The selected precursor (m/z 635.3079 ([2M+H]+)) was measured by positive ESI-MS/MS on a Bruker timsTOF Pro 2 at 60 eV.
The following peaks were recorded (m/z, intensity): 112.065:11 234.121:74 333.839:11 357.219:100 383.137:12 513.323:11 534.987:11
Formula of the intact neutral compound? C15H19N5O3
Write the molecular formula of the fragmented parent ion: C30H39N10O6+
Best-matching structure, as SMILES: n1oc(C2CN(C(=O)c3cccnc3OC)CCN2C)nc1C
Identify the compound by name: 4-(2-methoxypyridine-3-carbonyl)-1-methyl-2-(3-methyl-1,2,4-oxadiazol-5-yl)piperazine
